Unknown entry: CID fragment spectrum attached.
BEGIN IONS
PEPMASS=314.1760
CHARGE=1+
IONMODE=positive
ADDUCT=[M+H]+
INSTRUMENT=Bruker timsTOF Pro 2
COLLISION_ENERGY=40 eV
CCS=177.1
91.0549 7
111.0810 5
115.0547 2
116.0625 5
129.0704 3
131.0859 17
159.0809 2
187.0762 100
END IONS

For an [M+H]+ ion, the uncharged species has mass 314.1760 - 1.0073 = 313.1687 Da.
26 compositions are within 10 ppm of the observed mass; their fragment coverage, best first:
C19H23NO3 +3.0 ppm, 100%
C14H24ClN5O +5.7 ppm, 95%
C9H21F2N7O3 +4.2 ppm, 94%
C10H25FN5O3P +2.6 ppm, 85%
Fragment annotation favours C19H23NO3, with a +3.0 ppm error and RDBE of 9.
What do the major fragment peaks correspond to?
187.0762 C12H11O2+, loss of C7H13NO
131.0859 C10H11+, loss of C9H13NO3
116.0625 C9H8+, loss of C10H16NO3
111.0810 C7H11O+, loss of C12H13NO2
91.0549 C7H7+, loss of C12H17NO3
Proposed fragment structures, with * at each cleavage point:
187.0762 *C(=O)c1oc2c(C)ccc(C)c2c1C
111.0810 *C1(C2CCOC2)CC1
Conclusion: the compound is C1CC(C2(NC(=O)c3oc4c(C)ccc(C)c4c3C)CC2)CO1, formula C19H23NO3.
Because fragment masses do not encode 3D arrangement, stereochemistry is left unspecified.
